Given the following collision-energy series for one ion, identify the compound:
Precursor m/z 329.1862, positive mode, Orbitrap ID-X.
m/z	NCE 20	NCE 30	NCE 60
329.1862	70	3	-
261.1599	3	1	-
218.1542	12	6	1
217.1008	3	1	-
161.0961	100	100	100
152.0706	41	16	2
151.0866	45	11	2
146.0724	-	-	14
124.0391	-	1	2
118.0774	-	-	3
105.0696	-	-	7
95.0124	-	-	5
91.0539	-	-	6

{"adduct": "[M+H]+", "fragments": "218.1542 C14H20NO+; 161.0961 C11H13O+; 152.0706 C8H10NO2+; 151.0866 C8H11N2O+; 146.0724 C10H10O+", "formula": "C19H24N2O3", "smiles": "CC(C)(C)c1ccc(C(=O)NCCCNC(=O)c2ccco2)cc1"}
